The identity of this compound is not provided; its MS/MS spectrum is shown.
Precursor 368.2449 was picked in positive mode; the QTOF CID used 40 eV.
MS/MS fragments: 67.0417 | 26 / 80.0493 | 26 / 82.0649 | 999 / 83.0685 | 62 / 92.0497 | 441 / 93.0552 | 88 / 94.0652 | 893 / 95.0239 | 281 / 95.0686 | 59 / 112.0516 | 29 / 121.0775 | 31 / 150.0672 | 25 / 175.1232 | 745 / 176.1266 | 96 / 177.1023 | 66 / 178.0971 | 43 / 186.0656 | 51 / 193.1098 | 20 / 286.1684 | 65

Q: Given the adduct [M+H]+, what is the neutral mass? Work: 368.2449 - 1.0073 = 367.2376 Da.
A 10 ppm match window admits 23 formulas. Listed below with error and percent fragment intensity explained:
C21H29N5O +1.1 ppm, 92%
C18H30FN5O2 -2.0 ppm, 94%
C19H34N3O2P -3.4 ppm, 93%
Coverage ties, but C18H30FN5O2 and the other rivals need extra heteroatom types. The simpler C21H29N5O is right (+1.1 ppm; RDBE 10).
Consistent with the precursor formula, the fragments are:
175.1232 C11H15N2+, loss of C10H15N3O
95.0239 C4H3N2O+, loss of C17H27N3
94.0652 C6H8N+, loss of C15H22N4O
92.0497 C6H6N+, loss of C15H24N4O
82.0649 C5H8N+, loss of C16H22N4O
Which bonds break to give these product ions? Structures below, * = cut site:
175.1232 *C1CCN(Cc2cccnc2)CC1
95.0239 *C(=O)c1ccn(*)n1
94.0652 *Cc1cccnc1
92.0497 *Cc1cccnc1
So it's c1ccc(CN2CCC(NC(=O)c3ccn(C4CCCCC4)n3)CC2)cn1, which fits C21H29N5O.
